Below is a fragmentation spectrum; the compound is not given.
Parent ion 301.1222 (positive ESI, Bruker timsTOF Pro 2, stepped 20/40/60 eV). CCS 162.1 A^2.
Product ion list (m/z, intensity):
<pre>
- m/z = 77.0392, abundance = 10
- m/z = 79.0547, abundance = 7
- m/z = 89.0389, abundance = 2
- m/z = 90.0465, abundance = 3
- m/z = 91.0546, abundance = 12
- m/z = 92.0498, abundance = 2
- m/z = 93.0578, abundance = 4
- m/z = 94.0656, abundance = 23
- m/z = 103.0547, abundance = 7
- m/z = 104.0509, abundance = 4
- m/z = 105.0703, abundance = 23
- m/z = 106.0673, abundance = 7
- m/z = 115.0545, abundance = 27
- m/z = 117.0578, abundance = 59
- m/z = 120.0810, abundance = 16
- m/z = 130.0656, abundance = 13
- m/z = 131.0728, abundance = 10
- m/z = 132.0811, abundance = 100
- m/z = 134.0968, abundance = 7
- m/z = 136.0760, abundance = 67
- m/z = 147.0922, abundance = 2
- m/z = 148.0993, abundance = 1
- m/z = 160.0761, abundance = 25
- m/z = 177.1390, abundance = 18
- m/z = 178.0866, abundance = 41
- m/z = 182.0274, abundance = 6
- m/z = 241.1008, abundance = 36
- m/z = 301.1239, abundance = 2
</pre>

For [M+H]+ the neutral molecule weighs 301.1222 - 1.0073 = 300.1149.
Formula: C13H20N2O4S, +1.8 ppm, RDBE 5 (one of 44 candidates at 10 ppm).
My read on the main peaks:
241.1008 C11H17N2O2S+, loss of acetic acid (C2H4O2)
178.0866 C10H12NO2+, loss of C3H9NO2S
136.0760 C8H10NO+, loss of C5H11NO3S
132.0811 C9H10N+, loss of C4H11NO4S
117.0578 C8H7N+, loss of C5H14NO4S
Our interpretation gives 3-(4-{[ethyl(methyl)sulfamoyl]amino}phenyl)butanoic acid (C13H20N2O4S): C(C(=O)O)C(C)c1ccc(NS(=O)(=O)N(C)CC)cc1
